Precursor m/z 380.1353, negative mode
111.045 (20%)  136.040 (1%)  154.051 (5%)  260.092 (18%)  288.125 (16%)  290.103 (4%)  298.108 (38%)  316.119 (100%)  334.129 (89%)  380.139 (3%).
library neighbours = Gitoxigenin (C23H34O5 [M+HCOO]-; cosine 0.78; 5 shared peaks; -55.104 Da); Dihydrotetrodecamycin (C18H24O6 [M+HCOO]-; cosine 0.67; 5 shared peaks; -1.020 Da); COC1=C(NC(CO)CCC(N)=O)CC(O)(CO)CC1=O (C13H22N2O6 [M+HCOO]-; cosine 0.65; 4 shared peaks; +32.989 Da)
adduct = [M+HCOO]-
neutral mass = 335.1369
formula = C17H21NO6
fragments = 334.129 C17H20NO6-; 316.119 C17H18NO5-; 298.108 C17H16NO4-
smiles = COc1ccc2c(c1)OCCC2NC(=O)C1=CC(O)C(O)C(O)C1
instrument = Bruker timsTOF Pro 2
collision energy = 20 eV
ccs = 190.0
